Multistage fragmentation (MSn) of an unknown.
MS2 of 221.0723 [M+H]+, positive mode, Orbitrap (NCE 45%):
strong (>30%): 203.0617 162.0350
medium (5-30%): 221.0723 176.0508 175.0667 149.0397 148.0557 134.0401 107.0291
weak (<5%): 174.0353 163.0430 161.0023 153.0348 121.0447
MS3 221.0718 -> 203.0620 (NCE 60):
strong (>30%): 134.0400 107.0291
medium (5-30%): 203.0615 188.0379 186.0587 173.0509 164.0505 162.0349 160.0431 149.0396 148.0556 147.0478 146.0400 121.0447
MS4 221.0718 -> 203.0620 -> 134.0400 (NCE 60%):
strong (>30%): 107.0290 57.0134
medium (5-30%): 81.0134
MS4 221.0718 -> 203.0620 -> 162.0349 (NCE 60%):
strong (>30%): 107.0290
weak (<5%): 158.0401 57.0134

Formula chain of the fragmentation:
C11H10FN2O2+ -(H2O)-> C11H8FN2O+ -(C2H3N)-> C9H5FNO+
1. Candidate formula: C11H9FN2O2
2. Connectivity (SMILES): n1cc(-c2cc(F)ccc2C(=O)O)n(C)c1
